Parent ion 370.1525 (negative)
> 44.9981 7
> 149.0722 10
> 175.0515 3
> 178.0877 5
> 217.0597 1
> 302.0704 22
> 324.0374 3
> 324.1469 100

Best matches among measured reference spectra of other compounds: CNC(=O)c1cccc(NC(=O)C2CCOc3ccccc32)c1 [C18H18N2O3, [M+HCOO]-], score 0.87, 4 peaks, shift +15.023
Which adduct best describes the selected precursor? [M+HCOO]-
Molecular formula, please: C17H19N5O2
The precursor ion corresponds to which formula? C18H20N5O4-
Formula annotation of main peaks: 324.1469 C17H18N5O2-, 178.0877 C10H12NO2-
Instrument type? Orbitrap ID-X
CE: NCE 15%
